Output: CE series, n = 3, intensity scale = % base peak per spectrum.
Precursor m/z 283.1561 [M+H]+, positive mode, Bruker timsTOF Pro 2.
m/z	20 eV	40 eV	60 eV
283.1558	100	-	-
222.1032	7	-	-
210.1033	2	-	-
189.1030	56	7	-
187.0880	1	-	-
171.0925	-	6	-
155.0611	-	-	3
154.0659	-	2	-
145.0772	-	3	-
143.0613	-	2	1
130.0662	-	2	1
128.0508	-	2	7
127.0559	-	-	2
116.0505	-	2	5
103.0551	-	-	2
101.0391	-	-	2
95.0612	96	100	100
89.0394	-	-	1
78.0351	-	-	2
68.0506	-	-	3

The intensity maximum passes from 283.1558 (C16H19N4O+) at low energy to 95.0612 (C5H7N2+) at high energy.
1. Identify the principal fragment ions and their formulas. 189.1030 C11H13N2O+; 95.0612 C5H7N2+
2. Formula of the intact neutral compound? C16H18N4O
3. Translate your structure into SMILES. Cc1c[nH]nc1CN1CCOC(c2cccc(C#N)c2)C1
